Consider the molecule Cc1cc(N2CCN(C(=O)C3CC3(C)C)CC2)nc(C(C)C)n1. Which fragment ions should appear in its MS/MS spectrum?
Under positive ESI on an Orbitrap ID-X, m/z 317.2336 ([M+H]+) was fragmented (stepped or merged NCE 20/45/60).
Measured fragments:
strong (>30%): 221.1762 317.2336
medium (5-30%): 70.0649 97.0646 152.1180 164.1180 166.1227 178.1338
weak (<5%): 67.0540 69.0696 95.0853 122.0597 136.0755 151.1227 165.1256
